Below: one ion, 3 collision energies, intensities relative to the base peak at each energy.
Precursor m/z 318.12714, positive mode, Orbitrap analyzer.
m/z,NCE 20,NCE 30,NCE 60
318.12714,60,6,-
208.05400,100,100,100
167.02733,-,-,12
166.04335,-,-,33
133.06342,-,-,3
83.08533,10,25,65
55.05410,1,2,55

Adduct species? [M+H]+. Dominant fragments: 208.05400 C9H10N3OS+, 166.04335 C7H8N3S+, 83.08533 C6H11+, 55.05410 C4H7+. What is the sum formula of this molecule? C16H19N3O2S. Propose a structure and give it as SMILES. s1c(NC(=O)C2CCCCC2)nc2ccc(NC(C)=O)cc12.
